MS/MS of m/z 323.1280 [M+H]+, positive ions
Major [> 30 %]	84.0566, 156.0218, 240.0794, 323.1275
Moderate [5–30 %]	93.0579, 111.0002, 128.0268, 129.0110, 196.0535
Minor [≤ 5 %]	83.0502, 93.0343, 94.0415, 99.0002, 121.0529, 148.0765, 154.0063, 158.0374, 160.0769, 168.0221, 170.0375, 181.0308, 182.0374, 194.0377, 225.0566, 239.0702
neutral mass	322.1197
candidate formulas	C15H19ClN4O2 (+3.3 ppm), C20H19ClN2 (-9.2 ppm), C11H21F3O7 (-10.0 ppm); 59 CHNOPSFCl formulas within 10 ppm
formula	C15H19ClN4O2
smiles	Cn1cnnc1CNc1cc(Cl)ccc1OCC1CCCO1
instrument	Bruker timsTOF Pro 2
collision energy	stepped 20/40/60 eV
ccs	171.2
